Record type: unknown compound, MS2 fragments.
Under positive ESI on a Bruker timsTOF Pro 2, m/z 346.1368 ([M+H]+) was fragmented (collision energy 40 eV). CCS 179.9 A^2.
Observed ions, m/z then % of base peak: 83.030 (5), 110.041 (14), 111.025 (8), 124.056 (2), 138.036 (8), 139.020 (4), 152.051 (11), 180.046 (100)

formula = C18H17F2N3O2
smiles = CC(=O)Nc1ccc(F)c(C(=O)Nc2c(F)cccc2NC2CC2)c1
name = N-[2-(cyclopropylamino)-6-fluorophenyl]-5-acetamido-2-fluorobenzamide
